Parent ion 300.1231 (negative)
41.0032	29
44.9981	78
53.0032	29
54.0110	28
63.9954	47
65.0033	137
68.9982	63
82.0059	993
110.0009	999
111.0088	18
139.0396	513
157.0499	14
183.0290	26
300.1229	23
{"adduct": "[M-H]-", "candidate_formulas": "C11H20N5O3P (0.0 ppm), C10H16FN7O3 (+1.7 ppm), C10H24FN3O2S2 (+3.3 ppm), C17H19NO4 (-3.4 ppm); 16 CHNOPSFCl formulas within 5 ppm", "formula": "C17H19NO4", "smiles": "CCOc1coc(C(=O)NCCCc2ccccc2)cc1=O", "instrument": "Orbitrap ID-X, MSn scans merged into one pseudo-MS2", "collision_energy": "merged NCE 20/30/40/60"}
